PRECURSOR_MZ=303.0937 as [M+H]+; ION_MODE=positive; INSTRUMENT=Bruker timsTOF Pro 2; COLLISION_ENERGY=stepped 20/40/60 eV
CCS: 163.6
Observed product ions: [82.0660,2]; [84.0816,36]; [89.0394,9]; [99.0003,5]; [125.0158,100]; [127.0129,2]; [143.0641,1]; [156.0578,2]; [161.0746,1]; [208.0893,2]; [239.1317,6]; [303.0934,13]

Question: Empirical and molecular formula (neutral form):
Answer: C13H19ClN2O2S
Question: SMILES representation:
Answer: C1(N(C)S(=O)(=O)Cc2ccccc2Cl)CCNCC1
